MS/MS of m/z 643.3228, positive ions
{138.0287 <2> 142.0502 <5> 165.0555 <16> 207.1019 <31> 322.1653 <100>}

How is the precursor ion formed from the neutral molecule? [2M+H]+. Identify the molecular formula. C17H23NO5. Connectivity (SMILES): c1c(C(=O)N2CCC(C(=O)O)C2)ccc(OCCC)c1OCC. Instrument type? Bruker timsTOF Pro 2. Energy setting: stepped 20/40/60 eV. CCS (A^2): 247.3.
